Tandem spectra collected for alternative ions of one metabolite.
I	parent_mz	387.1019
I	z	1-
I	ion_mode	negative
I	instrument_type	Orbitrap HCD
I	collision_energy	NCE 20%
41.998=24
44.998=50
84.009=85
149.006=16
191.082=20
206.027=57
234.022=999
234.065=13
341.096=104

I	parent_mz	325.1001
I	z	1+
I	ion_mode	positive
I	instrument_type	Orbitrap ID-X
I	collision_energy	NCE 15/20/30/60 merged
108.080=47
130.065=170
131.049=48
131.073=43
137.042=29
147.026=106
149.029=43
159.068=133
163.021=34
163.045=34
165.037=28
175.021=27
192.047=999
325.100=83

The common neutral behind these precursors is 342.1037 from 387.1019 as [M+HCOO]-, 342.1034 from 325.1001 as [M+H-H2O]+.
1. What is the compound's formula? C18H18N2O3S
2. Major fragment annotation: from the [M+H-H2O]+ precursor, 192.047 C10H10NOS+; 163.045 C9H9NS+; 159.068 C10H9NO+; 147.026 C9H7S+; 108.080 C7H10N+
3. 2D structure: c1(-c2ccc(C(O)CNC(=O)Nc3ccccc3C)s2)ccco1
